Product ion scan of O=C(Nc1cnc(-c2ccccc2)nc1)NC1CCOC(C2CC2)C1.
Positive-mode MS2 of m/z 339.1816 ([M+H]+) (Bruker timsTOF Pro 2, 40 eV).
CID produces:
145.0766[6];172.0876[35];198.0672[100]
CCS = 195.4
